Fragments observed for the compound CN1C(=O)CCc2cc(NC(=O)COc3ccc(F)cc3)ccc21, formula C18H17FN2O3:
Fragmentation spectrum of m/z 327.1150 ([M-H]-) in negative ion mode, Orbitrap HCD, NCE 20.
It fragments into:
(327.115 1000)(C18H16FN2O3-)  (269.110 935)(C16H14FN2O-)  (111.025 244)(C6H4FO-)  (176.072 117)(C10H10NO2-)  (175.088 22)(C10H11N2O-)
